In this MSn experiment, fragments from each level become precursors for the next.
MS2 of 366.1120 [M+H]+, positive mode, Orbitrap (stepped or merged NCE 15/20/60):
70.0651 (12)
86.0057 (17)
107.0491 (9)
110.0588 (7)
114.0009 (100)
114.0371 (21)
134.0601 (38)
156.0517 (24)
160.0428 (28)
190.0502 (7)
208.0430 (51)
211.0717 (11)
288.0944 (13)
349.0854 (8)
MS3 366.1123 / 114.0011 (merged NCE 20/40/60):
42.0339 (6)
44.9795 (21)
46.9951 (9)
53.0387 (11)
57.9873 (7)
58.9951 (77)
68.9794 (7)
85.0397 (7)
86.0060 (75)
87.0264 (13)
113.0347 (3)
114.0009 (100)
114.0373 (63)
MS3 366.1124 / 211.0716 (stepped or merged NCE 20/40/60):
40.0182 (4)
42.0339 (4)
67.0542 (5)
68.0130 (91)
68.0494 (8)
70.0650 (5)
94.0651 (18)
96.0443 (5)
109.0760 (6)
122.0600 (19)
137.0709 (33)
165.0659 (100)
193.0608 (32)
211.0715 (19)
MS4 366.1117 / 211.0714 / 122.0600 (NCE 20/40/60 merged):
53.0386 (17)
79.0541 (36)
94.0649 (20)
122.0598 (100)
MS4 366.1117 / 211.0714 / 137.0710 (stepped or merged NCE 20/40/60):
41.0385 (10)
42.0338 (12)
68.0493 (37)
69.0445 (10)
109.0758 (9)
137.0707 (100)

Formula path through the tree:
C16H20N3O5S+, minus C12H16N2O4 gives C4H4NOS+
C16H20N3O5S+, minus C7H9NOS gives C9H11N2O4+, minus C2H3NO3 gives C7H8NO+
C16H20N3O5S+, minus C7H9NOS gives C9H11N2O4+, minus C2H2O3 gives C7H9N2O+
- What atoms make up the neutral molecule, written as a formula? C16H19N3O5S
- To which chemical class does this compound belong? Lactams / Beta lactams
- NPClassifier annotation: Amino acids and Peptides / β-lactams / Penicillins
- Report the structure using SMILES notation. c1(C(N)C(=O)NC2C(=O)N3C2SC(C)(C)C3C(=O)O)ccc(O)cc1
- Which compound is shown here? amoxicillin
- Known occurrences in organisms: Podophyllum peltatum, Arundo donax
